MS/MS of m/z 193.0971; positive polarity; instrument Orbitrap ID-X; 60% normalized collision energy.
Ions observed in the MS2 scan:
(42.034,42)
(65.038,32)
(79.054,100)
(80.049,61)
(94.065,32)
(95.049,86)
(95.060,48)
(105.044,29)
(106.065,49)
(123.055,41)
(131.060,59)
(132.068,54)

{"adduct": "[M+H-H2O]+", "formula": "C10H14N2O3", "groups": "carboxylic acid, pyrazole", "smiles": "Cn1cc(C(=O)O)c(C2CCOCC2)n1"}
